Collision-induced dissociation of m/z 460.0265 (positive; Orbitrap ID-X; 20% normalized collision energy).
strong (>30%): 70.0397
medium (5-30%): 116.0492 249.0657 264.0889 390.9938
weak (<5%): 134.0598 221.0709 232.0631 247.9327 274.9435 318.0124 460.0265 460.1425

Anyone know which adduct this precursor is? [M+H]+. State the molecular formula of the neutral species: C18H14IN5O2. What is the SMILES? COc1cc(C=Nn2cnnc2)cc(I)c1OCc1ccccc1C#N. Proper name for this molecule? 2-({2-iodo-6-methoxy-4-[(E)-(4H-1,2,4-triazol-4-ylimino)methyl]phenoxy}methyl)benzonitrile.
